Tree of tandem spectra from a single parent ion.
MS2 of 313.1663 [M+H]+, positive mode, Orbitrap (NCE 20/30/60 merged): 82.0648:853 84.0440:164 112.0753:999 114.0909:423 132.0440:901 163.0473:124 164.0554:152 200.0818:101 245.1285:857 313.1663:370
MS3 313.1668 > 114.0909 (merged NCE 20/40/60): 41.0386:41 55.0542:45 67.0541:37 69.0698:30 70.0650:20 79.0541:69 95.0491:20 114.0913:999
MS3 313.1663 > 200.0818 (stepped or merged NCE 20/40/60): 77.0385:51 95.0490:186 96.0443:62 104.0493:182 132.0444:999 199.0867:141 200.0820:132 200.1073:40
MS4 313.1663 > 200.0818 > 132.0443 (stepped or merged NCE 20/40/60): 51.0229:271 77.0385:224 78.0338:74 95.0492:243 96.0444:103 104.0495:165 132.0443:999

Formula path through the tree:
C17H21N4O2+ -(C11H9N3O)-> C6H12NO+
C17H21N4O2+ -(C6H11NO)-> C11H10N3O+ -(C3H4N2)-> C8H6NO+
Formula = C17H20N4O2
Smiles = O=C(Nc1cccc(Cn2cccn2)c1)N1C2CCC1COC2
